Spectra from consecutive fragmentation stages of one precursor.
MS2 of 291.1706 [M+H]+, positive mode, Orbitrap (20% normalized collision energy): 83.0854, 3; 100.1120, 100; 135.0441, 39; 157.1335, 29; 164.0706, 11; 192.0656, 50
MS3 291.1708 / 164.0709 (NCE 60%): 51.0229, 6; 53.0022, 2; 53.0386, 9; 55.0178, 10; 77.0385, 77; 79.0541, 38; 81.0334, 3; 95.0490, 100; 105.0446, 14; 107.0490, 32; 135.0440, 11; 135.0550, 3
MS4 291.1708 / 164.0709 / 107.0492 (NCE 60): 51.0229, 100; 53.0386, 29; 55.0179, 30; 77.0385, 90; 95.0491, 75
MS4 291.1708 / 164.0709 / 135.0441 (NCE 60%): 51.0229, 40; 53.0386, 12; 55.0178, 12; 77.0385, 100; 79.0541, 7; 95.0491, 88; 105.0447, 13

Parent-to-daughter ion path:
C16H23N2O3+, minus C7H13NO gives C9H10NO2+, minus C2H3NO gives C7H7O+
C16H23N2O3+, minus C7H13NO gives C9H10NO2+, minus CH3N gives C8H7O2+
1. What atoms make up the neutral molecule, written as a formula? C16H22N2O3
2. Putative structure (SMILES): Cc1ccc(O)c(C(=O)NCC(=O)NC2CCCCC2)c1
